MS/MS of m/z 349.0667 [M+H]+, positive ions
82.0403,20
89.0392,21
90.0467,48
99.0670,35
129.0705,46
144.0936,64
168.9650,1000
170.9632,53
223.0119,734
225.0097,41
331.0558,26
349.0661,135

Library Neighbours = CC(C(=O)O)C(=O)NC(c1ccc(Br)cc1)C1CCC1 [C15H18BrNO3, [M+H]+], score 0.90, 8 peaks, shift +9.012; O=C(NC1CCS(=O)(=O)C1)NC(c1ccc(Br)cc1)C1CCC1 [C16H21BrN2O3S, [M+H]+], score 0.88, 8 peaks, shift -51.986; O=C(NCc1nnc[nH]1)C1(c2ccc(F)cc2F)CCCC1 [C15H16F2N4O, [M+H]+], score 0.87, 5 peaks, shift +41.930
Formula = C15H17BrN4O
Fragments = 223.0119 C11H12Br+; 168.9650 C7H6Br+; 144.0936 C11H12+; 99.0670 C3H7N4+
Smiles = O=C(NCc1nnc[nH]1)C1(c2cccc(Br)c2)CCCC1
Instrument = Bruker timsTOF Pro 2
Collision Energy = 20/40/60 eV combined
Ccs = 177.6
